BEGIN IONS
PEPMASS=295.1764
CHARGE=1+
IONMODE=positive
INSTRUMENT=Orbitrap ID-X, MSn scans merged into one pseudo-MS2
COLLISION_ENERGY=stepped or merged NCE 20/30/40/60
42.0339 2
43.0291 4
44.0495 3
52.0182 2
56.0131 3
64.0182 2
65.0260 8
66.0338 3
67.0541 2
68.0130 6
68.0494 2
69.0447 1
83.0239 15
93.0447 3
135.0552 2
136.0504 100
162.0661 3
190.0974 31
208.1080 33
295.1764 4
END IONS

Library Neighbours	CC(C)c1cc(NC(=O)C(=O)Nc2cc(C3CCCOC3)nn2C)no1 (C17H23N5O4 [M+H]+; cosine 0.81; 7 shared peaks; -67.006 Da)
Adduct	[M+H]+
Candidate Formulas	C14H22N4O3 (-0.2 ppm), C14H30O2S2 (+1.4 ppm), C8H23N8O2P (+3.3 ppm), C11H23FN4O4 (-4.1 ppm); 7 CHNOPSFCl formulas within 5 ppm
Formula	C14H22N4O3
Fragments	208.1080 C10H14N3O2+; 190.0974 C10H12N3O+; 136.0504 C6H6N3O+
Smiles	Cn1nc(C2CCCOC2)cc1NC(=O)N1CCCCO1
